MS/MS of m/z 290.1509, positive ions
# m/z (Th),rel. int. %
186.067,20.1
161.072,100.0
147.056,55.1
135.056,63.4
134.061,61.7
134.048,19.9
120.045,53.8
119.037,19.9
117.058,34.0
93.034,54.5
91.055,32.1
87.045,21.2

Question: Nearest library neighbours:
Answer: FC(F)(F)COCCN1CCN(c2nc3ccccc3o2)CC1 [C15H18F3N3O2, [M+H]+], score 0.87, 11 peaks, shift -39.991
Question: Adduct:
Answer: [M+H]+
Question: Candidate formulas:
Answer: C12H20FN3O4 (-0.6 ppm), C15H19N3O3 (+3.4 ppm), C12H23ClF3NO (+5.5 ppm), C12H23N3O3S (-8.3 ppm), C15H22ClF2N (+9.5 ppm); 21 CHNOPSFCl formulas within 10 ppm
Question: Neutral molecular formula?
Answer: C15H19N3O3
Question: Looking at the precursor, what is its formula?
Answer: C15H20N3O3+
Question: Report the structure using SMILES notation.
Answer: O=C(O)CCCN1CCN(c2nc3ccccc3o2)CC1
Question: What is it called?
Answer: 4-[4-(1,3-benzoxazol-2-yl)piperazin-1-yl]butanoic acid
Question: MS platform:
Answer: Bruker timsTOF Pro 2
Question: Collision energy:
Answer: 60 eV
Question: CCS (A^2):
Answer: 170.9
